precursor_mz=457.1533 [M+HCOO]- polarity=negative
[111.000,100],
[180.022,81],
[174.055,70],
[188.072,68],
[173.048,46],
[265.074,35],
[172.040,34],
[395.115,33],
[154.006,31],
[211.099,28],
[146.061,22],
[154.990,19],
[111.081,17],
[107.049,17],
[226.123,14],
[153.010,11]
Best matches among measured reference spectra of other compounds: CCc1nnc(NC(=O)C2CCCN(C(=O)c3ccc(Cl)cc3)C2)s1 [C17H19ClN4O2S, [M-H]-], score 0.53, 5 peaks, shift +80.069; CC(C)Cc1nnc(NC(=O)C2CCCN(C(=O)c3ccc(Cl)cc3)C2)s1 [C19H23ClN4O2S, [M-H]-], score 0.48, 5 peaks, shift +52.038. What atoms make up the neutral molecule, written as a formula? C23H25ClN2O3. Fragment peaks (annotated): 180.022 C9H7ClNO-, 174.055 C10H8NO2-, 111.000 C6H4Cl-. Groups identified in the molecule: amide; methoxy; benzene ring; piperidine; aryl chloride. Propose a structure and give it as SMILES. C1(C(=O)NC2(c3cccc(OC)c3)CC2)CCCN(C(=O)c2ccc(Cl)cc2)C1. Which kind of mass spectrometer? Bruker timsTOF Pro 2. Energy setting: 60 eV. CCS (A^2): 205.8.
